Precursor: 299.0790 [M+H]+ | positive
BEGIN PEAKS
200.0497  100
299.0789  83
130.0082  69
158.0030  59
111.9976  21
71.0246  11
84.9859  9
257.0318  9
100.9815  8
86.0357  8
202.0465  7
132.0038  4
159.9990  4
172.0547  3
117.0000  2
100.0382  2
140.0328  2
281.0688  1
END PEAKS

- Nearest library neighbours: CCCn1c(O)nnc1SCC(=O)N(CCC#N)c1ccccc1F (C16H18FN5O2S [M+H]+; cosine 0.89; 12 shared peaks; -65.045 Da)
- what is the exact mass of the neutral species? 298.0711
- Candidate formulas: C9H13F3N4O2S (+2.0 ppm), C8H12F2N4O6 (-2.6 ppm), C14H18O3S2 (+6.7 ppm), C12H20Cl2O4 (-7.2 ppm); 51 CHNOPSFCl formulas within 10 ppm
- Formula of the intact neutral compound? C9H13F3N4O2S
- Top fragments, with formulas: 257.0318 C6H8F3N4O2S+, 200.0497 C7H10N3O2S+, 100.9815 C2HN2OS+, 86.0357 C2H4N3O+
- Sum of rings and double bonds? 4
- Proposed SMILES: CCCn1c(SCC(=O)NCC(F)(F)F)n[nH]c1=O
- Which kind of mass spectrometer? Bruker timsTOF Pro 2
- Which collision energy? 20/40/60 eV combined
- Collision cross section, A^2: 162.1
